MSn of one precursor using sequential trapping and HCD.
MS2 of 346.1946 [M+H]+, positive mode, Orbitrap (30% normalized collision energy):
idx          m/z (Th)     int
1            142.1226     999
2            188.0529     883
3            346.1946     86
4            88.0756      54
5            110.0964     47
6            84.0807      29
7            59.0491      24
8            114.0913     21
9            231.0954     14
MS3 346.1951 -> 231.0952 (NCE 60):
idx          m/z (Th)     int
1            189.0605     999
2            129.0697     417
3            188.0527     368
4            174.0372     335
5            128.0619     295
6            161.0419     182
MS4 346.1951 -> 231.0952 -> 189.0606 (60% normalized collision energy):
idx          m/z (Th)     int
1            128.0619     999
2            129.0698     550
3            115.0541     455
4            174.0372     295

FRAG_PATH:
C19H28N3OS+ -(C6H13NO)-> C13H15N2S+ -(C2H4N)-> C11H11NS+
Formula	C19H27N3OS
Smiles	COCCN1CCC(NCc2ccc(-c3scnc3C)cc2)CC1
